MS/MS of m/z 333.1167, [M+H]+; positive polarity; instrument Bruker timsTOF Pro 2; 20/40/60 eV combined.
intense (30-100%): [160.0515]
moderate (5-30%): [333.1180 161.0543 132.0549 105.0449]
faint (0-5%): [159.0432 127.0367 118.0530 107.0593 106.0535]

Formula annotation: C16H14F2N4O2
Compound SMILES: Cc1nn2cccnc2c1C(=O)NCCOc1ccc(F)c(F)c1
Compound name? N-[2-(3,4-difluorophenoxy)ethyl]-2-methylpyrazolo[1,5-a]pyrimidine-3-carboxamide
